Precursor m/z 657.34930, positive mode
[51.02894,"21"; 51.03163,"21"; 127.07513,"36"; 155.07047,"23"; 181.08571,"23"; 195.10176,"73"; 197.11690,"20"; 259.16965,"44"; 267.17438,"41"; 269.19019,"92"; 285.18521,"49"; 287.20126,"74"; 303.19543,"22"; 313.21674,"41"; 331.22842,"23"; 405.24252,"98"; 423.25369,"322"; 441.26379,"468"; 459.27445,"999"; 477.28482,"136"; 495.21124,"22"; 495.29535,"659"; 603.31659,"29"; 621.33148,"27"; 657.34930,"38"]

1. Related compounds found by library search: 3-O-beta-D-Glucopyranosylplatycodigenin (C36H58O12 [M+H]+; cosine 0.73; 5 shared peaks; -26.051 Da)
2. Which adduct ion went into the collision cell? [M+H]+
3. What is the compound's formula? C33H52O13
4. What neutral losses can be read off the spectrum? C6H10O5 (an anhydrohexose) to 495.29535; C6H12O6 (a hexose) to 477.28482
5. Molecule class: Steroidal glycosides
6. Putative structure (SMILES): CC(O)(C(=O)C1CC1(CO)COC1OC(CO)C(O)C(O)C1O)C1C(O)CC2C3CC=C4CC(O)CC(O)C4(C)C3C(O)CC21C
7. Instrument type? Orbitrap ID-X
8. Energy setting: NCE 15%
